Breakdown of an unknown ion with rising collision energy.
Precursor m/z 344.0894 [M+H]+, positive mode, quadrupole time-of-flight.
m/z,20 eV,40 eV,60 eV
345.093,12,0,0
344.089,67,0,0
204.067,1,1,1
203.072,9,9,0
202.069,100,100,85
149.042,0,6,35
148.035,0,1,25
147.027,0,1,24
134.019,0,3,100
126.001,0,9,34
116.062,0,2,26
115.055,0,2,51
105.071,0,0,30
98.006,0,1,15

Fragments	202.069 C12H12NS+, 126.001 C5H4NOS+, 98.006 C4H4NS+
Formula	C17H17N3OS2
Smiles	Cc1ncsc1C(=O)NCCc1nc(-c2ccccc2)c(C)s1
